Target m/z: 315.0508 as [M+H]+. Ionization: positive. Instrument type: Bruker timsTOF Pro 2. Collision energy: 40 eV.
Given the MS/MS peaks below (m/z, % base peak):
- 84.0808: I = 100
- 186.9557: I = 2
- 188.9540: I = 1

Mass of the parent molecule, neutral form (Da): 314.0430
Which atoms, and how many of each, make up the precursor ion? C13H17BrFN2O+
Write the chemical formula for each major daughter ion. 84.0808 C5H10N+
Fragment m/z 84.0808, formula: C5H10N+
Neutral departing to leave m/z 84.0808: C8H7BrFNO
Diagnostic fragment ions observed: 84.0808 = tetrahydropyridinium (piperidine type)
Proposed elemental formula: C13H16BrFN2O
IHD? 6
Detected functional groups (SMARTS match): amide, secondary amine, benzene ring, piperidine, aryl fluoride, aryl bromide
Identify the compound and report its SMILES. O=C(NCc1cc(F)cc(Br)c1)C1CCCCN1
